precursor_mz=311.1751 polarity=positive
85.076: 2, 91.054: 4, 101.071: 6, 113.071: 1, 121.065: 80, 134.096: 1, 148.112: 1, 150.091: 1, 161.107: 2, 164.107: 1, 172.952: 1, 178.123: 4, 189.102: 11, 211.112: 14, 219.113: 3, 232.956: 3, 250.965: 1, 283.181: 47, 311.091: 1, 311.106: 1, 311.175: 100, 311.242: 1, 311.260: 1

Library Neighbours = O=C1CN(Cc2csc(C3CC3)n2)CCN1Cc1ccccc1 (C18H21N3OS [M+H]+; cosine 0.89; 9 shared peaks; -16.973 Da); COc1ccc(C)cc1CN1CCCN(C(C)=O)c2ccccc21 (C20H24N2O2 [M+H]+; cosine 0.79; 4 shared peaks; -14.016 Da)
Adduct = [M+H]+
Formula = C19H22N2O2
Precursor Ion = C19H23N2O2+
Smiles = COc1cccc(CN2CCN(Cc3ccccc3)C(=O)C2)c1
Instrument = Orbitrap ID-X
Collision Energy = NCE 15%
